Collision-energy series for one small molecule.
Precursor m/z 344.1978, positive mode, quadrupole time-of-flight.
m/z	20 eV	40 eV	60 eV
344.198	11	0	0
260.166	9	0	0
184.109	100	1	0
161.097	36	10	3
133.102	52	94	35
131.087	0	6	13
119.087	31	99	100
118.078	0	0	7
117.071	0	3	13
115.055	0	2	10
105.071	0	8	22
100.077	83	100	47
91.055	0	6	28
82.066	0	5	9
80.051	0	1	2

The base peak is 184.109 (C8H14N3O2+) when the collision energy is low and 119.087 (C9H11+) when it is high.
1. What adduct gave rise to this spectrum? [M+H]+
2. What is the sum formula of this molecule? C19H25N3O3
3. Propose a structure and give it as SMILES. c1(C)noc(C2C(C)OCCN2C(=O)CCc2cc(C)cc(C)c2)n1
